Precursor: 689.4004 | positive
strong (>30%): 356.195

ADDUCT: [2M+Na]+
FORMULA: C18H27N3O3
INSTRUMENT: Bruker timsTOF Pro 2
COLLISION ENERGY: stepped 20/40/60 eV
CCS: 266.8
